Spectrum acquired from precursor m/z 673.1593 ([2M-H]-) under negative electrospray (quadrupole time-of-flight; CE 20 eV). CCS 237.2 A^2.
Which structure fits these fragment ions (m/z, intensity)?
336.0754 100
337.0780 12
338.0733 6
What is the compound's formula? C15H16ClN3O4.
